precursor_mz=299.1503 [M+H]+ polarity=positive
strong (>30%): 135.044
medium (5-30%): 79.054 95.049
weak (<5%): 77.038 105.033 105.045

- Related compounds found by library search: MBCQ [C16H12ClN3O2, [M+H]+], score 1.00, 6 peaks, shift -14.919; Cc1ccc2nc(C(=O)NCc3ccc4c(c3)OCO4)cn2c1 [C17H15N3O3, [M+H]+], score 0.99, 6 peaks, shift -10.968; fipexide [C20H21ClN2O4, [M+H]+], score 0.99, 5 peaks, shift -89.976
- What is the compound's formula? C16H18N4O2
- Class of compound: Piperazines
- Structure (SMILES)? C1CN(c2ncccn2)CCN1Cc1ccc2c(c1)OCO2
- Identity: piribedil
- Which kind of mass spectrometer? Orbitrap ID-X
- Energy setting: 60% (normalized)
